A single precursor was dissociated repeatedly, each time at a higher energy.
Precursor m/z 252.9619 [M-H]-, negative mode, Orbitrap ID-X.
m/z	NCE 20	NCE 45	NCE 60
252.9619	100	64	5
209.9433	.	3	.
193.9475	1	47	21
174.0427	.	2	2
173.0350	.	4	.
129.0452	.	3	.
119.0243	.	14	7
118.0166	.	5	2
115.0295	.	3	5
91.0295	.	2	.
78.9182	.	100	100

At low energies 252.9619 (C9H6BrN2O2-) dominates the spectrum; 78.9182 (Br-) does so at high energies.
{"formula": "C9H7BrN2O2", "name": "methyl 4-bromo-1H-indazole-6-carboxylate", "smiles": "COC(=O)c1cc(Br)c2cn[nH]c2c1"}
